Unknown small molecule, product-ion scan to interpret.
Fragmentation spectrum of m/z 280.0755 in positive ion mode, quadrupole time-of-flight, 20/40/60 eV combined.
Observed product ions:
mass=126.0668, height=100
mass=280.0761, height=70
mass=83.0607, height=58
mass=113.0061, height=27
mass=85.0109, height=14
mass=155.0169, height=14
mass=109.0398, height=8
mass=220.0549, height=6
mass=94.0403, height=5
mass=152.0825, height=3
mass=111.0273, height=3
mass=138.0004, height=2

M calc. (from [M+H]+): 280.0755 - 1.0073 = 279.0682 Da
10 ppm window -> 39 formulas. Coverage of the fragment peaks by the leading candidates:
C12H13N3O3S +1.7 ppm, 100%
C9H14FN3O4S -2.4 ppm, 100%
C9H11F2N3O5 +5.5 ppm, 100%
Although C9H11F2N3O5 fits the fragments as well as C12H13N3O3S does, the formula is C12H13N3O3S (+1.7 ppm, RDBE 8).
Peak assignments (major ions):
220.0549 C10H10N3OS+, loss of acetic acid (C2H4O2)
155.0169 C7H7O2S+, loss of C5H7N3O
126.0668 C5H8N3O+, loss of C7H6O2S
109.0398 C5H5N2O+, loss of C7H9NO2S
94.0403 C4H4N3+, loss of C8H10O3S
85.0109 C4H5S+, loss of C8H9N3O3
83.0607 C4H7N2+, loss of C8H7NO3S
Fragment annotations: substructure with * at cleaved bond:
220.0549 *C(NC(=O)c1ccnn1C)c1cccs1
155.0169 *C(CC(=O)O)c1cccs1
126.0668 *NC(=O)c1ccnn1C
109.0398 *C(=O)c1ccnn1C
Note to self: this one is Cn1nccc1C(=O)NC(CC(=O)O)c1cccs1, C12H13N3O3S.
